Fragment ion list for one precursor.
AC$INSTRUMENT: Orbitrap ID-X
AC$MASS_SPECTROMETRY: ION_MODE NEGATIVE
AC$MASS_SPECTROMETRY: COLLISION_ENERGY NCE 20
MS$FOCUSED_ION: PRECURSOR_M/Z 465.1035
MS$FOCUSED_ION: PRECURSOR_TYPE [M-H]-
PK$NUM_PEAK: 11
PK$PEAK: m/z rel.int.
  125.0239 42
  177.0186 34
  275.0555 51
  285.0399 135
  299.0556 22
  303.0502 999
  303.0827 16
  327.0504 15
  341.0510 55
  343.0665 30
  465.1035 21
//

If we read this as [M-H]-, the neutral should be 465.1035 + 1.0073 = 466.1108 Da.
With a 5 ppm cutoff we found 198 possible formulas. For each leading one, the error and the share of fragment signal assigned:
C13H23ClF3N6O5P -0.1 ppm, 100%
C22H21ClF2N2O5 +0.2 ppm, 100%
C15H15FN10O7 -0.3 ppm, 100%
C21H21F2N2O6P +0.5 ppm, 100%
C21H22O12 -0.8 ppm, 99%
Equal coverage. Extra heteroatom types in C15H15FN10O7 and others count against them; C21H22O12 stands (-0.8 ppm, RDBE 11).
Proposed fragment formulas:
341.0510 C14H13O10-, loss of C7H8O2
303.0502 C15H11O7-, loss of an anhydrohexose (C6H10O5)
285.0399 C15H9O6-, loss of a hexose (C6H12O6)
275.0555 C14H11O6-, loss of C7H10O6
125.0239 C6H5O3-, loss of C15H16O9
Rough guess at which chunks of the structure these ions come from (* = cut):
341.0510 *Oc1cc(OC2OC(CO)C(O)C(O)C2O)cc(O)c1C(=O)C(*)O
303.0502 *Oc1cc(O)c2c(c1)OC(c1ccc(O)c(O)c1)C(O)C2=O
285.0399 *c1cc(O)c2c(c1)OC(c1ccc(O)c(O)c1)C(O)C2=O
What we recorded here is Taxifolin 7-glucoside, with formula C21H22O12 and SMILES O=C1c2c(O)cc(OC3OC(CO)C(O)C(O)C3O)cc2OC(c2ccc(O)c(O)c2)C1O.
Natural-product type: Shikimates and Phenylpropanoids; Flavonoids; Dihydroflavonols
Where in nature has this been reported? Rhododendron prunifolium, Rhododendron bakeri
